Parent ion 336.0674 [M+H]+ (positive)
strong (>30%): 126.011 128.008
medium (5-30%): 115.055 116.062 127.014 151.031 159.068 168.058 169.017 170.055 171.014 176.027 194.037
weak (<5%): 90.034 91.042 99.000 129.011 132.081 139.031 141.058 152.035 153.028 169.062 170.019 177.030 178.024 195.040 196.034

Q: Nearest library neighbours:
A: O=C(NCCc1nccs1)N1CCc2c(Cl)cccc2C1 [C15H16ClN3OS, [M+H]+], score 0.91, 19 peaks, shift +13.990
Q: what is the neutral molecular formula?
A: C16H15Cl2N3O
Q: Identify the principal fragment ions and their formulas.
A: 169.017 C7H6ClN2O+, 168.058 C9H11ClN+, 126.011 C6H5ClN+
Q: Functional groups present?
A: urea, benzene ring, pyridine, aryl chloride
Q: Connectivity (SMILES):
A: O=C(NCc1ccc(Cl)cn1)N1CCc2c(Cl)cccc2C1
Q: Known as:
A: 5-chloro-N-[(5-chloropyridin-2-yl)methyl]-1,2,3,4-tetrahydroisoquinoline-2-carboxamide
Q: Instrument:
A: Bruker timsTOF Pro 2
Q: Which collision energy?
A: 40 eV
Q: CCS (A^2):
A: 179.3
